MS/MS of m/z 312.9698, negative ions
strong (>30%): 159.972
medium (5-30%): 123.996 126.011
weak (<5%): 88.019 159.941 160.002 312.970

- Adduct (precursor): [M-H]-
- Neutral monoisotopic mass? 313.9780
- Formula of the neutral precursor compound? C13H9Cl3N2O
- Parent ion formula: C13H8Cl3N2O-
- Detected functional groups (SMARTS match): urea, benzene ring, aryl chloride
- Structure, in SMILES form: O=C(Nc1ccc(Cl)cc1)Nc1ccc(Cl)c(Cl)c1
- Name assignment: Triclocarban
- MS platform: Orbitrap ID-X, MSn scans merged into one pseudo-MS2
- CE: NCE 15/20/40/60 merged
